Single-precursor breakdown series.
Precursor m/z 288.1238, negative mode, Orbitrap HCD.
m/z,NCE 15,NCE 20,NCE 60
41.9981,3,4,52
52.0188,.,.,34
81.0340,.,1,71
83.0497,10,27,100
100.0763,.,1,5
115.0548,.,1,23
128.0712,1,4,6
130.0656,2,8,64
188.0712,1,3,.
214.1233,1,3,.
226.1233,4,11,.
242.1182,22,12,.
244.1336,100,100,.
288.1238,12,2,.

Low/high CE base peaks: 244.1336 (C15H18NO2-) / 83.0497 (C5H7O-).
{"adduct": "[M-H]-", "formula": "C16H19NO4", "smiles": "O=C(O)C1(NC(=O)C2CCCCO2)CCc2ccccc21"}
